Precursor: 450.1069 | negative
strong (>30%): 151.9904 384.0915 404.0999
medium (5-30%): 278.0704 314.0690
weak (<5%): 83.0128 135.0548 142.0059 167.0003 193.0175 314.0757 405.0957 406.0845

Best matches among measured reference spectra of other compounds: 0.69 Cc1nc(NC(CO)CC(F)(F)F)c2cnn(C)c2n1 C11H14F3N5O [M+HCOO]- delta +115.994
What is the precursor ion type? [M+HCOO]-
Which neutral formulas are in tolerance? C17H22ClF2N3O2S (-0.6 ppm), C17H19ClF3N3O3 (+4.9 ppm), C12H19N7O7S (+5.0 ppm), C17H16F5N3O3 (-6.1 ppm), C15H15F4N5O4 (+6.6 ppm); 174 CHNOPSFCl formulas within 10 ppm
What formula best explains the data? C17H19ClF3N3O3
What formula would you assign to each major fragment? 404.0999 C17H18ClF3N3O3-, 384.0915 C17H17ClF2N3O3-, 151.9904 C7H3ClNO-
What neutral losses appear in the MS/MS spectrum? CH2O2 (formic acid from the adduct) to 404.0999
DBE: 8
Connectivity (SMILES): O=C(NC(CO)CC(F)(F)F)C1CCN(c2noc3ccc(Cl)cc23)CC1
MS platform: Bruker timsTOF Pro 2
Which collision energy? 20/40/60 eV combined
Collision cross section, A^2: 202.8
